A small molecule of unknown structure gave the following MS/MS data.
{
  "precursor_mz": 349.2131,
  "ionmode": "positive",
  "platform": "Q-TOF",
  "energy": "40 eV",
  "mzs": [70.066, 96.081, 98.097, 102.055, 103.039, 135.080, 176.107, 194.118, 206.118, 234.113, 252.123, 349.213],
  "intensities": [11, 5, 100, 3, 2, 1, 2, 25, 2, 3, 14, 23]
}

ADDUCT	[M+H]+
NEUTRAL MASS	348.2049
PRECURSOR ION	C19H29N2O4+
FRAGMENTS	252.123 C13H18NO4+, 194.118 C11H16NO2+, 98.097 C6H12N+, 96.081 C6H10N+, 70.066 C4H8N+
FORMULA	C19H28N2O4
RDBE	7
GROUPS	amide; methoxy; tertiary amine; benzene ring; piperidine; morpholine
SMILES	COc1cccc(C2CN(C(=O)COC3CCN(C)CC3)CCO2)c1
NAME	1-[2-(3-methoxyphenyl)morpholin-4-yl]-2-[(1-methylpiperidin-4-yl)oxy]ethan-1-one
